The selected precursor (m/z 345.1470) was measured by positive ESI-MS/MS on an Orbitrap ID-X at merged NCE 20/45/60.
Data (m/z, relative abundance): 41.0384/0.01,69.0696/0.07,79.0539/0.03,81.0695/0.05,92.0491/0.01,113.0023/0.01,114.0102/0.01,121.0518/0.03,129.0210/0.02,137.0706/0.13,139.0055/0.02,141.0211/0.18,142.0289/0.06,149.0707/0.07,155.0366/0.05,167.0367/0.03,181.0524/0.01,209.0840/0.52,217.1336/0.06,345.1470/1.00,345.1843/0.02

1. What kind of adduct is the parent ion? [M+H]+
2. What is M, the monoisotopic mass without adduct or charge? 344.1404
3. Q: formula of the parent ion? C18H22ClN4O+
4. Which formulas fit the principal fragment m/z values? 209.0840 C11H14ClN2+; 141.0211 C6H6ClN2+; 137.0706 C7H9N2O+
5. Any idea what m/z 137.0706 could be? C7H9N2O+
6. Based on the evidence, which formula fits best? C18H21ClN4O
7. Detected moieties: aniline nitrogen, pyridine, piperidine, aryl chloride
8. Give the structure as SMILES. O=c1ccc(C2CC2)nn1CC1CCN(c2ccncc2Cl)CC1
